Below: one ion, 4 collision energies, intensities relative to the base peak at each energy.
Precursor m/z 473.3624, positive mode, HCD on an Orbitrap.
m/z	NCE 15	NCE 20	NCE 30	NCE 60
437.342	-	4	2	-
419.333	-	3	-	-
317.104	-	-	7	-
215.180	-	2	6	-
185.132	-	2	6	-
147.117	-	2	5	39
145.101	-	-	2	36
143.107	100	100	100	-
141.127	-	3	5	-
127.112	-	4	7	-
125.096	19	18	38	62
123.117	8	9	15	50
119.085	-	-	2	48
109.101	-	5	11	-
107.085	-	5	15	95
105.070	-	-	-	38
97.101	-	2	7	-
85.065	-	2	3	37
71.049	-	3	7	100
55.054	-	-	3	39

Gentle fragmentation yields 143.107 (C8H15O2+) as the main ion, while stronger fragmentation makes 71.049 (C4H7O+) the main ion.
Q: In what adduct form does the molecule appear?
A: [M+H-H2O]+
Q: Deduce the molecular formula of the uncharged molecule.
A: C30H50O5
Q: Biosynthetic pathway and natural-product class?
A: Terpenoids; Triterpenoids
Q: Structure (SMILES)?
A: CC(C)(O)C1CCC(C)(C2C(O)CC3(C)C4CC(O)C5C(C)(C)C(O)CCC56CC46CCC23C)O1
Q: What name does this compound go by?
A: Cycloastragenol
